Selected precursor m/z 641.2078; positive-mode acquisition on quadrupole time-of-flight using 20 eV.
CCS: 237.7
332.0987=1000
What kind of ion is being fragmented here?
[2M+Na]+
Exact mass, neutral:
309.1089
Top-ranked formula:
C15H14F3N3O
Assign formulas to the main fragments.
332.0987 C15H14F3N3NaO+
